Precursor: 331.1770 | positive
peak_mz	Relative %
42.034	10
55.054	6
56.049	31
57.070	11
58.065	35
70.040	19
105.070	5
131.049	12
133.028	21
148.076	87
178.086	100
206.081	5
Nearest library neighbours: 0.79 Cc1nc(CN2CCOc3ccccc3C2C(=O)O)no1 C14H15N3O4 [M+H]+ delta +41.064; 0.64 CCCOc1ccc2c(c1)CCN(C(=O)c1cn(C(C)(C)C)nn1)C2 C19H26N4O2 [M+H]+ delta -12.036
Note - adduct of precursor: [M+H]+
State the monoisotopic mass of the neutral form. 330.1692
Possible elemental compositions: C17H22N4O3 (+1.6 ppm), C13H27FO8 (+2.2 ppm), C15H24F2N4S (+2.3 ppm), C17H30O2S2 (+3.0 ppm); 19 CHNOPSFCl formulas within 5 ppm
Molecular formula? C17H22N4O3
Assigned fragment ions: 178.086 C10H12NO2+, 148.076 C9H10NO+, 133.028 C8H5O2+, 131.049 C9H7O+, 70.040 C2H4N3+, 58.065 C3H8N+, 57.070 C4H9+, 56.049 C3H6N+
Deduced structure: O1CCN(Cc2ncnn2CC(C)C)C(C(=O)O)c2ccccc21
Q: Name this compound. 4-{[1-(2-methylpropyl)-1H-1,2,4-triazol-5-yl]methyl}-2,3,4,5-tetrahydro-1,4-benzoxazepine-5-carboxylic acid
Which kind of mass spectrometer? Orbitrap ID-X
Collision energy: NCE 60%
